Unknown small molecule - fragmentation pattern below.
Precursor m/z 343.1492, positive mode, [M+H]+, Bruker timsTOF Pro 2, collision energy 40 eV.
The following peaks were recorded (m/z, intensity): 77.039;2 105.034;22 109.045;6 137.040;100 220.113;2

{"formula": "C16H23FN2O3S", "smiles": "CCN(C1CCN(C(=O)c2cc(C)ccc2F)CC1)S(C)(=O)=O", "name": "N-ethyl-N-[1-(2-fluoro-5-methylbenzoyl)piperidin-4-yl]methanesulfonamide"}
